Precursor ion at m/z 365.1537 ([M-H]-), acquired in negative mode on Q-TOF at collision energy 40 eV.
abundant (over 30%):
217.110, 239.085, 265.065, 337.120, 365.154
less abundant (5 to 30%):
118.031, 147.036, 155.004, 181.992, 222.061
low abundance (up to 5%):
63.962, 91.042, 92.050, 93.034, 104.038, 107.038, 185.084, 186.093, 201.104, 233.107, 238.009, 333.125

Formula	C18H26N2O4S
Smiles	COC1(CC(=O)Nc2ccc(S(=O)(=O)NC3CCCC3)cc2)CCC1
